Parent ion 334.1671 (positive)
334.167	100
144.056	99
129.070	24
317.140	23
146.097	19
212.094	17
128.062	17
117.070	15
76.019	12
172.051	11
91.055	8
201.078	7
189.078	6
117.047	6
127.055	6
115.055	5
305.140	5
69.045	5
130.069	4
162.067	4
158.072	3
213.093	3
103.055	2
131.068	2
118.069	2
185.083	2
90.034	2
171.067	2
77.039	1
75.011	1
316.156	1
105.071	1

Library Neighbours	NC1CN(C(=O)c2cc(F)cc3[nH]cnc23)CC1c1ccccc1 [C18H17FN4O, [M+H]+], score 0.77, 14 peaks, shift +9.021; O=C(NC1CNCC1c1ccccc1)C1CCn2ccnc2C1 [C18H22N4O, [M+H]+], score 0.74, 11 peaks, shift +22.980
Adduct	[M+H]+
Formula	C19H19N5O
Smiles	NC1CN(C(=O)c2cc(-n3cccn3)ccn2)CC1c1ccccc1
Instrument	Bruker timsTOF Pro 2
Collision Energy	stepped 20/40/60 eV
Ccs	182.9
